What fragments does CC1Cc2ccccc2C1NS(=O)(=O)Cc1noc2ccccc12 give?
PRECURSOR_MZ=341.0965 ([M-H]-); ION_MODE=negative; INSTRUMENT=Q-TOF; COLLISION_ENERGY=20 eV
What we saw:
over 30%: 118.0305 [C7H4NO-] 134.0610 [C8H8NO-] 277.1357 341.0976 [C18H17N2O3S-]
5 to 30%: 93.0352 106.0425 118.0413 129.0711 [C10H9-] 133.0530 [C8H7NO-] 148.0407 210.0575
up to 5%: 107.0510
CCS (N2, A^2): 177.6
